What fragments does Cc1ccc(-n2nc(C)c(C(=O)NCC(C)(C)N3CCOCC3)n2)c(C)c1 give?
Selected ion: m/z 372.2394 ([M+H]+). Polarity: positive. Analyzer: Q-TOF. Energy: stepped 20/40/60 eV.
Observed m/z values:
LOW, up to 5%: 105.070, 91.055, 159.092, 143.073, 169.076 | MID, 5 to 30%: 145.077, 88.076, 118.066 | HIGH, over 30%: 214.098, 372.240, 285.171
